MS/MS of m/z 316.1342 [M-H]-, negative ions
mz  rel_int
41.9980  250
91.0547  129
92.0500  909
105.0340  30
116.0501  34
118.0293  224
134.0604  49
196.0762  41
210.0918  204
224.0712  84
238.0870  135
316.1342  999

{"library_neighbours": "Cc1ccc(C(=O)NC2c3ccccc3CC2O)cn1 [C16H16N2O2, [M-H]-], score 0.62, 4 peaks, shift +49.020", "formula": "C21H19NO2", "fragments": "118.0293 C7H4NO-; 92.0500 C6H6N-; 41.9980 CNO-", "diagnostic_ions": "41.9980 = cyanate", "smiles": "Cc1ccc(C(=O)Nc2cccc(C(O)c3ccccc3)c2)cc1", "name": "N-{3-[hydroxy(phenyl)methyl]phenyl}-4-methylbenzamide", "instrument": "Orbitrap ID-X", "collision_energy": "NCE 45"}
